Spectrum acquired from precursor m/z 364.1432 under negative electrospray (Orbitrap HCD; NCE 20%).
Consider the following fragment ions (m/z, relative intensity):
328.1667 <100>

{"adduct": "[M+Cl]-", "neutral_mass": "329.1739", "precursor_ion": "C18H23ClN3O3-", "fragments": "328.1667 C18H22N3O3-", "neutral_losses": "ClH (hydrogen chloride) to 328.1667", "formula": "C18H23N3O3", "smiles": "O=C(NCCCCN1CCOCC1)c1cc(=O)c2ccccc2[nH]1"}
